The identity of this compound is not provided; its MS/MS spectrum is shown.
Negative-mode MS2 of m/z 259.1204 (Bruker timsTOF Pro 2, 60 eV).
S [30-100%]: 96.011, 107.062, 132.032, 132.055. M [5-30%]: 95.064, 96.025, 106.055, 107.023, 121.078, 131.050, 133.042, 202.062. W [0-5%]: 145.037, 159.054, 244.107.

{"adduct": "[M-H]-", "fragments": "244.107 C13H14N3O2-, 202.062 C10H8N3O2-, 133.042 C7H5N2O-, 132.055 C7H6N3-, 132.032 C7H4N2O-, 121.078 C7H9N2-, 107.062 C6H7N2-, 107.023 C5H3N2O-", "formula": "C13H16N4O2", "groups": "amide; pyrazole", "smiles": "o1nc(C)cc1CNC(=O)c1cc(C2CC2)n(C)n1"}
